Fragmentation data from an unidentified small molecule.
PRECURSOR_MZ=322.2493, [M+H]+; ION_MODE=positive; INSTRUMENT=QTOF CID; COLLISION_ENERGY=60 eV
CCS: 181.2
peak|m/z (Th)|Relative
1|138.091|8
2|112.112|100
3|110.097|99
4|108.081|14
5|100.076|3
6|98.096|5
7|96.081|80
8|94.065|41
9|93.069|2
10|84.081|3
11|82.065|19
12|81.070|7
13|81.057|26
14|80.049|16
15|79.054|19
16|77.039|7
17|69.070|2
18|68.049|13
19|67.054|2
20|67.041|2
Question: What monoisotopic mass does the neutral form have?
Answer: 321.2416
Question: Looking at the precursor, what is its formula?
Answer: C18H32N3O2+
Question: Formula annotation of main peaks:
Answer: 112.112 C7H14N+; 110.097 C7H12N+; 96.081 C6H10N+
Question: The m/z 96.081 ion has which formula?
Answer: C6H10N+
Question: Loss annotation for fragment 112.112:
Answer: C11H18N2O2
Question: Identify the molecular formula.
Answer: C18H31N3O2
Question: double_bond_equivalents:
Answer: 5
Question: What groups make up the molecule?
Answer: tertiary amine; piperidine; morpholine
Question: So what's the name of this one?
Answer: 4-({1-[(5-tert-butyl-1,3-oxazol-2-yl)methyl]piperidin-4-yl}methyl)morpholine
Question: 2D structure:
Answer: CC(C)(C)c1cnc(CN2CCC(CN3CCOCC3)CC2)o1
